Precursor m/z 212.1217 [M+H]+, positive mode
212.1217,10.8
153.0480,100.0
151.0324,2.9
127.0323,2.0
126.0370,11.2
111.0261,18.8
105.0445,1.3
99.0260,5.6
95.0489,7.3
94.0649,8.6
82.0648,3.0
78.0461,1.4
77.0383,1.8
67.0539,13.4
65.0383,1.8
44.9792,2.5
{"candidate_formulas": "C10H17N3S (+0.5 ppm), C9H19ClFNO (+2.4 ppm), C8H19FNO2P (+3.2 ppm), C7H18FN3OS (-4.9 ppm)", "formula": "C10H17N3S", "precursor_ion": "C10H18N3S+", "fragments": "153.0480 C7H9N2S+, 126.0370 C6H8NS+, 67.0539 C5H7+", "class": "Organic nitrogen compounds > Organonitrogen compounds > Amines", "smiles": "CCCNC1CCc2nc(N)sc2C1", "instrument": "Orbitrap ID-X", "collision_energy": "NCE 20/30/60 merged"}
